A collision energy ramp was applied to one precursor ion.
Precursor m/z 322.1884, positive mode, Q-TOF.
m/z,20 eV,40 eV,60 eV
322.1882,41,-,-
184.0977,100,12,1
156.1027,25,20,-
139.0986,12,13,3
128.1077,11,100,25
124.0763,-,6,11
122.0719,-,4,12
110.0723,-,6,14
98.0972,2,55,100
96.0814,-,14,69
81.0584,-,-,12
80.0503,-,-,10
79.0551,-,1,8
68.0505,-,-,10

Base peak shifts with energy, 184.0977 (C9H14NO3+) first, then 98.0972 (C6H12N+) at the top of the ramp.
How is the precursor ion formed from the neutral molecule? [M+H]+. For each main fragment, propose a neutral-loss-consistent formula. 184.0977 C9H14NO3+; 156.1027 C8H14NO2+; 139.0986 C6H11N4+; 128.1077 C7H14NO+; 124.0763 C7H10NO+; 122.0719 C6H8N3+; 110.0723 C5H8N3+; 98.0972 C6H12N+. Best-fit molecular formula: C15H23N5O3. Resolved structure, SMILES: COC1CCCCN(CC(=O)NCc2nncn2C2CC2)C1=O.
